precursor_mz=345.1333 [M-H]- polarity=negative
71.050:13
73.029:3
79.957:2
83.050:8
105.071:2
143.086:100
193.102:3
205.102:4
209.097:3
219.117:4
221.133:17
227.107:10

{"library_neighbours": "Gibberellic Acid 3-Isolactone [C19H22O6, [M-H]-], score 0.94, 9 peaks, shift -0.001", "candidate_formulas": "C18H17F3N4 (+0.1 ppm), C14H29Cl2FN2S (-2.0 ppm), C19H22O6 (-3.1 ppm), C15H19ClN8 (-4.5 ppm); 35 CHNOPSFCl formulas within 5 ppm", "formula": "C19H22O6", "fragments": "227.107 C15H15O2-; 221.133 C17H17-; 219.117 C17H15-; 209.097 C15H13O-; 205.102 C16H13-; 143.086 C11H11-; 83.050 C5H7O-; 71.050 C4H7O-", "groups": "carboxylic acid; lactone; alcohol", "name": "Gibberellins", "smiles": "C=C1CC23CC1(O)CCC2C12C=CC(O)C(C)(C(=O)O1)C2C3C(=O)O", "reported_from": "Prunus persica, Prunus davidiana, Prunus cerasus, Prunus avium and others", "instrument": "Orbitrap ID-X", "collision_energy": "60% (normalized)"}
